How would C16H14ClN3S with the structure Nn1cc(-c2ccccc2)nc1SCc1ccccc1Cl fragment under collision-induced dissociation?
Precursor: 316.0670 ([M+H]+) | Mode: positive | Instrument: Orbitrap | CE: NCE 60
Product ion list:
S (over 30%): 125.015 [C7H6Cl+]
M (5 to 30%): 117.057 147.013 174.024 [C9H6N2S+] 175.032 [C9H7N2S+] 191.051 [C9H9N3S+]
W (up to 5%): 89.038 [C7H5+] 148.021
